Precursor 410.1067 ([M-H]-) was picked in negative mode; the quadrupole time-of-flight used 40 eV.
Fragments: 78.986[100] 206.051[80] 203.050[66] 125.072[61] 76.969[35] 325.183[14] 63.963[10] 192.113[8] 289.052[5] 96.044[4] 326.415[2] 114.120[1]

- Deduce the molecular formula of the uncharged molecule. C17H22ClN5O3S
- Translate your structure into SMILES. Cc1cc(C)n(-c2ccc(Cl)c(C(=O)NC3CCCN(S(C)(=O)=O)C3)n2)n1
- Known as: 3-chloro-6-(3,5-dimethyl-1H-pyrazol-1-yl)-N-(1-methanesulfonylpiperidin-3-yl)pyridine-2-carboxamide
